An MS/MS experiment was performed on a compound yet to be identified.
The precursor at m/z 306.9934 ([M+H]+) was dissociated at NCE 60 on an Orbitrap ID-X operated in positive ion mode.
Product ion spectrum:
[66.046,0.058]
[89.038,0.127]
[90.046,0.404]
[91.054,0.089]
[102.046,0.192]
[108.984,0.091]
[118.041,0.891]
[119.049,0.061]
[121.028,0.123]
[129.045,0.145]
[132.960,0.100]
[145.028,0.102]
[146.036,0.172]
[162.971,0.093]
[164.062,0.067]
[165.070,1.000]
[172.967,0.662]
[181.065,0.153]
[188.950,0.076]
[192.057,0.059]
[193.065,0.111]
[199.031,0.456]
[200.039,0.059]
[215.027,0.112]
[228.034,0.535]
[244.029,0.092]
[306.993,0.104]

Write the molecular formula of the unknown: C15H8Cl2O3. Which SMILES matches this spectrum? O=c1cc(Oc2c(Cl)cccc2Cl)c2ccccc2o1.
